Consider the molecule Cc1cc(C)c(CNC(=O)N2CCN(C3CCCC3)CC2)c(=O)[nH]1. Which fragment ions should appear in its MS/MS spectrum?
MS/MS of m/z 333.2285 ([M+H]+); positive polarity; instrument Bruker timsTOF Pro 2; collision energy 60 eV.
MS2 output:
INTENSE [>30%]: 108.0817 136.0766
MODERATE [5-30%]: 87.0922 93.0579 155.1550
FAINT [<5%]: 91.0555 92.0499 107.0729
